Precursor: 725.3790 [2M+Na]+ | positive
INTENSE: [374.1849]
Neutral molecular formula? C21H25N3O2
Assign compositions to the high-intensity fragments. 374.1849 C21H25N3NaO2+
MS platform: Bruker timsTOF Pro 2
Collision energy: stepped 20/40/60 eV
CCS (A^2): 269.6
